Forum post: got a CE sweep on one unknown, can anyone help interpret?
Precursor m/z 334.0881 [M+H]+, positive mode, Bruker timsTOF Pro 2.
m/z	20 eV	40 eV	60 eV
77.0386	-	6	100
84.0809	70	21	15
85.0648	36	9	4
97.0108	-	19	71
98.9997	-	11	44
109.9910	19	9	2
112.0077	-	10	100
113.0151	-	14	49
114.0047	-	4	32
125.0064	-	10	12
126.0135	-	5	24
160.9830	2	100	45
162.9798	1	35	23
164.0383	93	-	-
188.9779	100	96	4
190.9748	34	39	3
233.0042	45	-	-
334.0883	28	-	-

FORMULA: C14H20ClNO4S
SMILES: CCOc1cc(C)c(Cl)cc1S(=O)(=O)NCC1CCCO1
